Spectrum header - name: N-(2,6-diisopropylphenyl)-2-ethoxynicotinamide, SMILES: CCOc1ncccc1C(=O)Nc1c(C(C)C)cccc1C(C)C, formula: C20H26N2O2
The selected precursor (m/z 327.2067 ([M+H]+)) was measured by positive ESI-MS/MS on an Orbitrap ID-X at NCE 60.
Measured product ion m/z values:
strong (>30%): 122.023 150.055
medium (5-30%): 112.039 178.097 144.081 122.060 96.044 197.071 124.039
weak (<5%): 186.128 80.049 137.071 123.044 109.076
